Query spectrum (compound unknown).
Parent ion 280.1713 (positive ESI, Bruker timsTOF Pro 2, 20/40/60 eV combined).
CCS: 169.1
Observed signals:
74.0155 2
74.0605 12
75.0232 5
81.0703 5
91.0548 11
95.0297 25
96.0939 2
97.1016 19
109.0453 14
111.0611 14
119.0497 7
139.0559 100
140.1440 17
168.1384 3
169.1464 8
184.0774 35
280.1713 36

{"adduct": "[M+H]+", "formula": "C16H22FNO2", "groups": "amide; benzene ring; aryl fluoride", "smiles": "CC(Oc1ccc(F)cc1)C(=O)NC1CCCCC1C"}
